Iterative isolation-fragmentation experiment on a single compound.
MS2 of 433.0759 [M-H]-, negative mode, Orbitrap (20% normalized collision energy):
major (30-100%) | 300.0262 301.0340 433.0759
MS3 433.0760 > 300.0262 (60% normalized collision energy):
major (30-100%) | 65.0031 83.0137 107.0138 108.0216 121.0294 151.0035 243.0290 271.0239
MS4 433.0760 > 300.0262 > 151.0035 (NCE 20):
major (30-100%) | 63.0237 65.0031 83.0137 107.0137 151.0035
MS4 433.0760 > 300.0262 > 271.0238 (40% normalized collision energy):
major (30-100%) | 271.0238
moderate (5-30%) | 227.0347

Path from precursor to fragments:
C20H17O11- -(C5H9O4)-> C15H8O7- -(CHO)-> C14H7O6-
Q: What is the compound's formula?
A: C20H18O11
Q: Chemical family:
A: Flavonoid glycosides
Q: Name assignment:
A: Avicularin
Q: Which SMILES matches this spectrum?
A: O=c1c(OC2OC(CO)C(O)C2O)c(-c2ccc(O)c(O)c2)oc2cc(O)cc(O)c12
